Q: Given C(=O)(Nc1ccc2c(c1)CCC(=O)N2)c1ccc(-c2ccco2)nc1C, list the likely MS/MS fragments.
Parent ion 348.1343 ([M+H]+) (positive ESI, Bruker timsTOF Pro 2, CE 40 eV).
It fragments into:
103.0546 <5> "C8H7+"
130.0654 <15> "C9H8N+"
131.0495 <4> "C9H7O+"
158.0606 <94> "C10H8NO+"
160.0760 <3> "C10H10NO+"
186.0553 <100> "C11H8NO2+"
348.1348 <17> "C20H18N3O3+"
CCS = 191.3
